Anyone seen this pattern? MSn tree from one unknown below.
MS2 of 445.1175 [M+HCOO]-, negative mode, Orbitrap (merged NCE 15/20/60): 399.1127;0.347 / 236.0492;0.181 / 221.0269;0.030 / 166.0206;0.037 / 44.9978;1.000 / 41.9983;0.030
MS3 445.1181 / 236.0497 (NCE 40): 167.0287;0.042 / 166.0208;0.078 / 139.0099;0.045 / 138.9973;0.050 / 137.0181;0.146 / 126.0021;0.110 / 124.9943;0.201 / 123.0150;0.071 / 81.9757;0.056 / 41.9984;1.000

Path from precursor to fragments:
C20H21N4O6S-, minus C10H11NO4 gives C10H10N3O2S-
Formula	C19H20N4O4S
Smiles	COc1cccc(CNC(=O)Cn2ncc3c(c2=O)N(C2CC2)C(=O)CS3)c1
